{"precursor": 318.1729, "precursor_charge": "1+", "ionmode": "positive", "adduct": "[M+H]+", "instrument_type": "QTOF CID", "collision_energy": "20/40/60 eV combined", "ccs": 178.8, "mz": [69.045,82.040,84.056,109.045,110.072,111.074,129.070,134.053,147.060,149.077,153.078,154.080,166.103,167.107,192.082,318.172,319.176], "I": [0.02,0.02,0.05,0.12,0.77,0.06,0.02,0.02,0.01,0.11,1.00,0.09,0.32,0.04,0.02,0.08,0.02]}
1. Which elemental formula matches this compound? C16H20FN5O
2. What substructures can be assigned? urea; benzene ring; pyrrolidine; aryl fluoride
3. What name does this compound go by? 3-(3-fluorophenyl)-N-[1-(4-methyl-4H-1,2,4-triazol-3-yl)ethyl]pyrrolidine-1-carboxamide
4. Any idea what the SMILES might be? c1(C(C)NC(=O)N2CCC(c3cccc(F)c3)C2)nncn1C
